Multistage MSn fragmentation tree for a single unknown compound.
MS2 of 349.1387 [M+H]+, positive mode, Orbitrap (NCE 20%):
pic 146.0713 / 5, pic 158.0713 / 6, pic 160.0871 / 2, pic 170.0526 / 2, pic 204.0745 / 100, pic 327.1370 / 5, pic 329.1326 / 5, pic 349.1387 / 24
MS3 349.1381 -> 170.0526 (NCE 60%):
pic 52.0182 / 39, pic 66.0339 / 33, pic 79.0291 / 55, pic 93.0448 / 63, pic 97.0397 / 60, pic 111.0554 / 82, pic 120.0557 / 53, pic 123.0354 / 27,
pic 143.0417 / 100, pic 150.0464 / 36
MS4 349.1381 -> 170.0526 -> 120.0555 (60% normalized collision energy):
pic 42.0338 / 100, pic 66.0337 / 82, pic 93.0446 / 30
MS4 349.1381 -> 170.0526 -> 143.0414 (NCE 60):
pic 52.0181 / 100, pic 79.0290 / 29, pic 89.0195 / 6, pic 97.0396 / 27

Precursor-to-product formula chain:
C16H16F3N6+ -(C9H10FN3)-> C7H6F2N3+ -(CF2)-> C6H6N3+
C16H16F3N6+ -(C9H10FN3)-> C7H6F2N3+ -(CHN)-> C6H5F2N2+
Formula	C16H15F3N6
Smiles	c1c(C(F)(F)F)nn2c1CN(Cc1nncn1-c1ccccc1)CC2
